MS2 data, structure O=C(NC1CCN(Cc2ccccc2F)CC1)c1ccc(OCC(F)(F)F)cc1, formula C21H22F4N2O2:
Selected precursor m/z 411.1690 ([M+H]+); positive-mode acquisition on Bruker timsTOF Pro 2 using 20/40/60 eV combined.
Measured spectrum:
411.170 100 C21H23F4N2O2+
286.105 3 C14H15F3NO2+
203.032 77 C9H6F3O2+
192.119 32
175.037 4 C8H6F3O+
127.035 2 C7H5F2+
111.025 8
109.045 82 C7H6F+
83.029 6
